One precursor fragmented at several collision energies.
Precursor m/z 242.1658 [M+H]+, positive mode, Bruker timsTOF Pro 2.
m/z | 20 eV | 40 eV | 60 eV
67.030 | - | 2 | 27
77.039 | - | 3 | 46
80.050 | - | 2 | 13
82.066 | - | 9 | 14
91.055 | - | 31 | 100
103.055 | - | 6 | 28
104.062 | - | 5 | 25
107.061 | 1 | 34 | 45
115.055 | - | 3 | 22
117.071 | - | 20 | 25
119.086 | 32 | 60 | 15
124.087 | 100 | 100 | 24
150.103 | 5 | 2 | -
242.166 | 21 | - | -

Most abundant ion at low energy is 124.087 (C6H10N3+); at high energy it is 91.055 (C7H7+).
- Note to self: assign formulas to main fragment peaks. 124.087 C6H10N3+, 119.086 C9H11+, 117.071 C9H9+, 115.055 C9H7+, 107.061 C6H7N2+, 104.062 C8H8+, 103.055 C8H7+, 91.055 C7H7+
- Elemental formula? C15H19N3
- Top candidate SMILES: c1(C)cc(C)nc(NC(C)c2ccccc2C)n1
- Molecule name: 4,6-dimethyl-N-[1-(2-methylphenyl)ethyl]pyrimidin-2-amine
